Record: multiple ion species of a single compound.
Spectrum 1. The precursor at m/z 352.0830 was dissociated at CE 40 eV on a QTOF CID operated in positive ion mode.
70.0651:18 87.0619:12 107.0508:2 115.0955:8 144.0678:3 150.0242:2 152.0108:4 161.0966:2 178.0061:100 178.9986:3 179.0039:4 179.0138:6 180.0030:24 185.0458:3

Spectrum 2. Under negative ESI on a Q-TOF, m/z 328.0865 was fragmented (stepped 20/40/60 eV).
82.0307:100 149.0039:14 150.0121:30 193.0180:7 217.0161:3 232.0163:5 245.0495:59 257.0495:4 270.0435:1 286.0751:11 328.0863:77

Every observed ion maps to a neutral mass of 329.0938 from 352.0830 as [M+Na]+, 329.0938 from 328.0865 as [M-H]-.
Question: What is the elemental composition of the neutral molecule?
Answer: C17H16ClN3O2
Question: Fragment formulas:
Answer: from the [M+Na]+ precursor, 178.0061 C9H5ClNO+, 70.0651 C4H8N+
Question: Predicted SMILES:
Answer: Cc1cc(C2CCCN2C(=O)c2cc3cc(Cl)ccc3[nH]2)no1
Question: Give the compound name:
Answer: 5-chloro-2-[2-(5-methyl-1,2-oxazol-3-yl)pyrrolidine-1-carbonyl]-1H-indole
